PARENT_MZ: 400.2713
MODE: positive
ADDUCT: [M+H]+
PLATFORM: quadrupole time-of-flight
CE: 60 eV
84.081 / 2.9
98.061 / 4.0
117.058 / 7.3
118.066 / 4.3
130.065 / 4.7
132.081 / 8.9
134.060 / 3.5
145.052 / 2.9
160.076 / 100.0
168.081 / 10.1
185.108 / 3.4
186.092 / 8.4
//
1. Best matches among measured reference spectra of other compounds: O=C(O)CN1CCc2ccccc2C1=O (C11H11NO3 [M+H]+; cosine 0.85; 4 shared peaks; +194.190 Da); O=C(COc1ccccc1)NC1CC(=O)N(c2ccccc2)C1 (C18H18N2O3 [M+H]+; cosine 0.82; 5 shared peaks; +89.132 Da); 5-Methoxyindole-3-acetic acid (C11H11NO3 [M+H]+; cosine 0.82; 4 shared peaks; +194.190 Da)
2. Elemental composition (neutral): C22H33N5O2
3. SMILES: C1CN(c2ccccc2C(=O)NC2CCCN(C(=O)N3CCCC3)C2)CCC1N
